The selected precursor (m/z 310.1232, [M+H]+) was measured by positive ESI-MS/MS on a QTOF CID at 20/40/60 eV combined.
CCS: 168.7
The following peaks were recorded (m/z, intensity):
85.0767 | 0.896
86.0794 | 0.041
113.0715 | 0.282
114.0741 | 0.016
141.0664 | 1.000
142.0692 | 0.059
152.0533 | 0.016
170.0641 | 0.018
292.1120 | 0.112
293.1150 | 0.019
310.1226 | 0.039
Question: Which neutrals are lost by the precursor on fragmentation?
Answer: H2O (water) to 292.1120
Question: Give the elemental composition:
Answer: C14H19N3O3S
Question: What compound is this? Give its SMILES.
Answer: O=C1CNCCN1CC(=O)N1CCOC(c2cccs2)C1
